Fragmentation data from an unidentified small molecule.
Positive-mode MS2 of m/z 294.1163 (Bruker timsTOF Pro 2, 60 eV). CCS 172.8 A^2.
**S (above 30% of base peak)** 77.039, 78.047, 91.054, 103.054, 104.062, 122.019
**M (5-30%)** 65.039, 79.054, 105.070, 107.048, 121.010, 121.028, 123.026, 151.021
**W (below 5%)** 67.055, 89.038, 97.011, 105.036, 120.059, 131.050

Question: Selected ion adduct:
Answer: [M+H-H2O]+
Question: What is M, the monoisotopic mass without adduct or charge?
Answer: 311.1191
Question: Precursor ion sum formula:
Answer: C15H20NO3S+
Question: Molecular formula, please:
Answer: C15H21NO4S
Question: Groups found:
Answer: amide; sulfone; alcohol; benzene ring
Question: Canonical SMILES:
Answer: CCc1ccc(C(=O)NC2CC(C)(O)C2)cc1S(C)(=O)=O
Question: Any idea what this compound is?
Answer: 4-ethyl-3-methanesulfonyl-N-[(1r,3s)-3-hydroxy-3-methylcyclobutyl]benzamide
